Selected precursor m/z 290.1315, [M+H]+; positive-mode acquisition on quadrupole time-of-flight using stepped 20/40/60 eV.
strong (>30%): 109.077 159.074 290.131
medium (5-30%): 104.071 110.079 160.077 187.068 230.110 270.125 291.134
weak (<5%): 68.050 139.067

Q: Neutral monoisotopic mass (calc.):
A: 289.1238
Q: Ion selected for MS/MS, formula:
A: C12H18F2N3O3+
Q: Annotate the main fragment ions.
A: 270.125 C12H17FN3O3+, 230.110 C10H14F2N3O+, 187.068 C8H9F2N2O+, 159.074 C7H9F2N2+, 104.071 C4H10NO2+
Q: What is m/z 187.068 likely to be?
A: C8H9F2N2O+
Q: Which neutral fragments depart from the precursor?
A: FH (hydrogen fluoride) to 270.125
Q: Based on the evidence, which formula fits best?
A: C12H17F2N3O3
Q: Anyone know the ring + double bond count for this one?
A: 5
Q: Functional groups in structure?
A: ester, amide, methoxy, pyrazole
Q: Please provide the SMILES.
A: COC(=O)C(C)NC(=O)Cc1c(C)nn(C(F)F)c1C
